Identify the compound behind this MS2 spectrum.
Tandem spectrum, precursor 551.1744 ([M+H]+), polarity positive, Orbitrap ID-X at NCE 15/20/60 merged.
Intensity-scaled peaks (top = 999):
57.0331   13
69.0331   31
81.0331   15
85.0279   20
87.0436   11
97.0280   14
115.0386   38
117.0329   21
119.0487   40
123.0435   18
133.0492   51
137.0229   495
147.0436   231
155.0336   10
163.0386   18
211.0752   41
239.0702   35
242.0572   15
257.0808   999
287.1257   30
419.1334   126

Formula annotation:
C26H30O13
What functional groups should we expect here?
ketone, phenol, alcohol, glycoside, benzene ring
Structure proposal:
O=C(C=Cc1ccc(OC2OC(CO)C(O)C(O)C2OC2OCC(O)(CO)C2O)cc1)c1ccc(O)cc1O
Proposed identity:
Isoliquiritin apioside
